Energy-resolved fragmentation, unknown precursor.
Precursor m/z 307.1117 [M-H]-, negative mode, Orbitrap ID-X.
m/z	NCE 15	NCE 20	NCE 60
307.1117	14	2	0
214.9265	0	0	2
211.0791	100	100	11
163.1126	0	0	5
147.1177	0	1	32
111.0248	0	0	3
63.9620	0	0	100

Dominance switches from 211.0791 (C11H15O2S-) to 63.9620 (O2S-) across the collision energy range.
Write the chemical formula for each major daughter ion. 211.0791 C11H15O2S-; 147.1177 C11H15-; 63.9620 O2S-. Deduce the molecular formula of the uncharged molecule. C15H20N2O3S. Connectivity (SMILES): Cc1ccc(C(C)(C)C)cc1S(=O)(=O)Nc1cnoc1C. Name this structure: 5-tert-butyl-2-methyl-N-(5-methyl-1,2-oxazol-4-yl)benzene-1-sulfonamide.
